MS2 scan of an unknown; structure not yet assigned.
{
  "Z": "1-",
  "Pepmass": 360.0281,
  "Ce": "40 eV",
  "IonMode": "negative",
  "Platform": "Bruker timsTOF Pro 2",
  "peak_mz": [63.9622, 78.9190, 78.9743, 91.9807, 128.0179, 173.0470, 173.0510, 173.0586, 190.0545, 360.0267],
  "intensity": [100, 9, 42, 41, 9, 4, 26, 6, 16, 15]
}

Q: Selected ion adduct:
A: [M-H]-
Q: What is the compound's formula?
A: C14H20BrNO3S
Q: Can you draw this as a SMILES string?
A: O=S(=O)(Cc1ccc(Br)cc1)NCCC1CCCCO1
